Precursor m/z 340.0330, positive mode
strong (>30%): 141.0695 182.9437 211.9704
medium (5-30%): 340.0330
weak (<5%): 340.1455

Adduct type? [M+H]+. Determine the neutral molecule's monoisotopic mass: 339.0259. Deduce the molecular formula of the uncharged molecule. C18H14BrNO. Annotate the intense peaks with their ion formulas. 211.9704 C8H7BrNO+, 182.9437 C7H4BrO+, 141.0695 C11H9+. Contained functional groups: amide, benzene ring, aryl bromide. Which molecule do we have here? 2-Bromo-N-(1-naphthylmethyl)benzamide. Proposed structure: O=C(NCc1cccc2ccccc12)c1ccccc1Br. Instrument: Orbitrap ID-X. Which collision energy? NCE 15%.
